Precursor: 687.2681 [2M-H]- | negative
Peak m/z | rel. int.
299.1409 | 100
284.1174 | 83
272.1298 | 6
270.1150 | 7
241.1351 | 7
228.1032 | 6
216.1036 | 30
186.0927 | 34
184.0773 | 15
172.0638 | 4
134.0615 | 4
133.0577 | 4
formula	C18H20N2O5
fragments	299.1409 C17H19N2O3-; 270.1150 C16H16NO3-; 241.1351 C15H17N2O-; 228.1032 C14H14NO2-; 216.1036 C13H14NO2-; 186.0927 C12H12NO-; 184.0773 C12H10NO-; 134.0615 C8H8NO-
rdbe	10
groups	carboxylic acid; amide; benzene ring
smiles	Cc1cc(C2(NC(=O)c3cccc(CC(=O)O)c3)CCOCC2)on1
instrument	Bruker timsTOF Pro 2
collision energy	60 eV
ccs	249.4
